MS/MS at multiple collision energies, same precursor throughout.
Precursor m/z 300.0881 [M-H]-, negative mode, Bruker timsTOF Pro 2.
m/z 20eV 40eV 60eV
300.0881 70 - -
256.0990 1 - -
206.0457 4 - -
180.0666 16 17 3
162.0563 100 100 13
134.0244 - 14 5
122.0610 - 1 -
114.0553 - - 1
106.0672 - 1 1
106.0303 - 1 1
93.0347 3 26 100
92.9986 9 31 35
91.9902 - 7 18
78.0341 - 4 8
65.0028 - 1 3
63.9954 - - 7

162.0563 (C9H8NO2-) is most intense at low collision energy but is overtaken by 93.0347 (C6H5O-) at high collision energy.
Q: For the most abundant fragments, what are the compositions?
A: 180.0666 C9H10NO3-; 162.0563 C9H8NO2-; 134.0244 C7H4NO2-; 93.0347 C6H5O-; 92.9986 C5HO2-; 91.9902 C5O2-
Q: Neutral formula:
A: C16H15NO5
Q: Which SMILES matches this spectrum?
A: O=C(O)C1CCCN1C(=O)c1ccc(Oc2ccccc2)o1
